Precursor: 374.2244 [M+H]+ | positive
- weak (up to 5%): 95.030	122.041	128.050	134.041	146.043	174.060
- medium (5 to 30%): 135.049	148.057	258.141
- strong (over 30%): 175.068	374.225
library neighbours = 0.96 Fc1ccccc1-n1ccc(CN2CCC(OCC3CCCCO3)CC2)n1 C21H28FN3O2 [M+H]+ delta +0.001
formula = C21H28FN3O2
smiles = Fc1ccc(-n2ccc(CN3CCC(OCC4CCCCO4)CC3)n2)cc1
instrument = Bruker timsTOF Pro 2
collision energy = 20/40/60 eV combined
ccs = 199.0
